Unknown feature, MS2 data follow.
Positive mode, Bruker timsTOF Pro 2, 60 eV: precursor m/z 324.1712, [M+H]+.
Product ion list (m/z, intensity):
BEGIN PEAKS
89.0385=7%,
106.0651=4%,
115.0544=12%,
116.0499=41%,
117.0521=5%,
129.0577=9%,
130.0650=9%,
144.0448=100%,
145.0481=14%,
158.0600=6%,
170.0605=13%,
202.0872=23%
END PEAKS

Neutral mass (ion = [M+H]+): 324.1712 - 1.0073 = 323.1639 Da.
At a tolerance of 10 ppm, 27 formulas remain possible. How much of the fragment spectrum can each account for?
C19H21N3O2 +1.7 ppm, 92%
C16H22FN3O3 -1.8 ppm, 93%
C17H26NO3P -3.4 ppm, 87%
C16H25N3O2S -8.7 ppm, 87%
Candidate C19H21N3O2 preferred (+1.7 ppm, RDBE 11); candidates such as C16H22FN3O3 achieve the same coverage only with more heteroatom kinds.
Fragment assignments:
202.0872 C12H12NO2+, loss of C7H10N2
170.0605 C11H8NO+, loss of C8H14N2O
144.0448 C9H6NO+, loss of C10H16N2O
130.0650 C9H8N+, loss of C10H14N2O2; indolylmethyl (quinolinium)
129.0577 C9H7N+, loss of C10H15N2O2
116.0499 C8H6N+, loss of C11H16N2O2
115.0544 C9H7+, loss of C10H15N3O2
In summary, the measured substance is COCCn1cc(C(=O)NC(C)c2ccccn2)c2ccccc21, of composition C19H21N3O2.
